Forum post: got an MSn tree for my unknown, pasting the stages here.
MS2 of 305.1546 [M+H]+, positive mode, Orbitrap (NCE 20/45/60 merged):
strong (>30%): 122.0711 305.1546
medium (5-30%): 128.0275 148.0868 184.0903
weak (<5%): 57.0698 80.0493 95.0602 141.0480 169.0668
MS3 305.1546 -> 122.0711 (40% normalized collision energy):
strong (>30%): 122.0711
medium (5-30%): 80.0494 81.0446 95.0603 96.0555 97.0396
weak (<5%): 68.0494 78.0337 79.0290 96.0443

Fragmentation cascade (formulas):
C14H21N6S+ -(C8H13N3S)-> C6H8N3+
Neutral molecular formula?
C14H20N6S
Deduced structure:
CC(C)(C)c1nnc(N2CCN(c3ncccn3)CC2)s1
